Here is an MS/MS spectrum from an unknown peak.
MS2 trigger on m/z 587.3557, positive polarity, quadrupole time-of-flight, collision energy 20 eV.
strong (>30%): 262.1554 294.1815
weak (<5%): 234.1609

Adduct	[2M+H]+
Neutral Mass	293.1739
Fragments	294.1815 C15H24N3O3+, 262.1554 C14H20N3O2+
Formula	C15H23N3O3
Rdbe	6
Groups	ester; amide; methoxy; pyrazole
Smiles	COC(=O)C1(N(C)C(=O)Cc2cc(C)[nH]n2)CCCCC1
